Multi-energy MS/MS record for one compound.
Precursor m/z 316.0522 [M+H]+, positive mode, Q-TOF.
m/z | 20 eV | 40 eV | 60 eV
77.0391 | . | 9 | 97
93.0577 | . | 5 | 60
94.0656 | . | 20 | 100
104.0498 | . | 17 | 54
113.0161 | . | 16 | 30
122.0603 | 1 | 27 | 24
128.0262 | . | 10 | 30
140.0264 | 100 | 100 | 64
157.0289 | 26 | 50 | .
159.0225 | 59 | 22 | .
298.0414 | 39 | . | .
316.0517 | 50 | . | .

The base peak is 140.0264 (C7H7ClN+) when the collision energy is low and 94.0656 (C6H8N+) when it is high.
Annotated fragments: 298.0414 C12H13ClN3O2S+; 159.0225 C5H7N2O2S+; 140.0264 C7H7ClN+; 128.0262 C6H7ClN+; 122.0603 C7H8NO+; 113.0161 C4H5N2S+; 104.0498 C7H6N+; 94.0656 C6H8N+
Molecular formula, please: C12H14ClN3O3S
Structure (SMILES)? Cc1nc(S(=O)(=O)Nc2cccc(CO)c2Cl)cn1C
Compound: N-[2-chloro-3-(hydroxymethyl)phenyl]-1,2-dimethyl-1H-imidazole-4-sulfonamide
